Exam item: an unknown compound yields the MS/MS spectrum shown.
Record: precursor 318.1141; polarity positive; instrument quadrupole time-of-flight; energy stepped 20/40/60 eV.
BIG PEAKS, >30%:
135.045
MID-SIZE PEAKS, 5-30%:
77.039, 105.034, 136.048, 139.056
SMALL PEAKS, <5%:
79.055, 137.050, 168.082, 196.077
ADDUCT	[M+H]+
NEUTRAL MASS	317.1063
PRECURSOR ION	C17H17FNO4+
FRAGMENTS	139.056 C8H8FO+, 135.045 C8H7O2+, 105.034 C7H5O+, 79.055 C6H7+, 77.039 C6H5+
DIAGNOSTIC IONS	135.045 = methylenedioxybenzyl or methoxybenzoyl; 77.039 = phenyl
FORMULA	C17H16FNO4
RDBE	10
GROUPS	amide, benzene ring, aryl fluoride
SMILES	O1COc2cc(CNC(=O)C(C)Oc3ccccc3F)ccc21
